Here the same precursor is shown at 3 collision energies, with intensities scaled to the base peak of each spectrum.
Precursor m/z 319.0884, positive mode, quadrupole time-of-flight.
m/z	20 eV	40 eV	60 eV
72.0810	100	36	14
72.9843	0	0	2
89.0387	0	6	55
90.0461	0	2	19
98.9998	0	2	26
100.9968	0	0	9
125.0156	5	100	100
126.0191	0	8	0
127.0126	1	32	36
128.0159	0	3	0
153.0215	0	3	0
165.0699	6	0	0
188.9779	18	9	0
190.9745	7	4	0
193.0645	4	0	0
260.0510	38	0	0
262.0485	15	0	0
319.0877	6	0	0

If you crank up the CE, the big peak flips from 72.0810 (C4H10N+) to 125.0156 (C7H6Cl+).
Question: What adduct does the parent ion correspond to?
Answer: [M+H]+
Question: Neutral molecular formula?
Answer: C13H19ClN2O3S
Question: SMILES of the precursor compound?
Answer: CCCN(CC(=O)NC)S(=O)(=O)c1ccc(Cl)cc1C
